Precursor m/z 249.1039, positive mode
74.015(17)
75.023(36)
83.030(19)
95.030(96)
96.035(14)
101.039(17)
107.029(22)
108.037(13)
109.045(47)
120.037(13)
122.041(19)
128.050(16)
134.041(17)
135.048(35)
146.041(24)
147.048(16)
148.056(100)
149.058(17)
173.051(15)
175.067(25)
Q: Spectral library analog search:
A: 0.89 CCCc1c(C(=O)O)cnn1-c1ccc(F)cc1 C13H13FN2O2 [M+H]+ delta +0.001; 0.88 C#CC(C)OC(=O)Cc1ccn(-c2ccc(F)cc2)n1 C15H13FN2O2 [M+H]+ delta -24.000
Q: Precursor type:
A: [M+H]+
Q: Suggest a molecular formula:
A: C13H13FN2O2
Q: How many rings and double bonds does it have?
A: 8
Q: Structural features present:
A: carboxylic acid, benzene ring, pyrazole, aryl fluoride
Q: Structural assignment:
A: CCCc1c(C(=O)O)cnn1-c1cccc(F)c1
Q: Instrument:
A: Bruker timsTOF Pro 2
Q: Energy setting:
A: 60 eV
Q: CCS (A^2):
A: 153.9
